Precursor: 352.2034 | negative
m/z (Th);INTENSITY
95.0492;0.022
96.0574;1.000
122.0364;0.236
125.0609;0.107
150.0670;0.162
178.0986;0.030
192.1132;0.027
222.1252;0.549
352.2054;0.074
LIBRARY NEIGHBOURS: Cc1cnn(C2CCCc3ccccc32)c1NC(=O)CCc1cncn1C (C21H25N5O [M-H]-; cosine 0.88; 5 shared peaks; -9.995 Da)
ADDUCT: [M-H]-
CANDIDATE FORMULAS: C21H27N3O2 (+1.0 ppm), C16H28ClN7 (+3.4 ppm), C16H27F4N3O (+4.7 ppm), C14H32FN5S2 (+6.7 ppm); 31 CHNOPSFCl formulas within 10 ppm
FORMULA: C21H27N3O2
SMILES: c1cccc2c1C(n1ncc(C)c1NC(=O)CCC1CCCO1)CCC2
INSTRUMENT: Bruker timsTOF Pro 2
COLLISION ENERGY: 40 eV
CCS: 190.1
